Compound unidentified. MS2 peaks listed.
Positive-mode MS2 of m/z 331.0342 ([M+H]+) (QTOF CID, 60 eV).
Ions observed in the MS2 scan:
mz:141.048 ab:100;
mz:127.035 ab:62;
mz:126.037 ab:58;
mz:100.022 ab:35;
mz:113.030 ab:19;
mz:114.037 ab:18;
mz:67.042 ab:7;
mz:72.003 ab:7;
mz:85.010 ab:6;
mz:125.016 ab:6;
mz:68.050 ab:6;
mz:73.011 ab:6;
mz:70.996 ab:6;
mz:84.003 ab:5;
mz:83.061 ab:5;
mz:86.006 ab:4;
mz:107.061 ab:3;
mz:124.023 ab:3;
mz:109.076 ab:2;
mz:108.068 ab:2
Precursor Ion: C13H16ClN2O2S2+
Diagnostic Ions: 125.016 = chlorobenzyl
Formula: C13H15ClN2O2S2
Groups: sulfonamide; benzene ring; thiazole; aryl chloride
Smiles: Cc1nc(C)c(CNS(=O)(=O)c2cc(Cl)ccc2C)s1
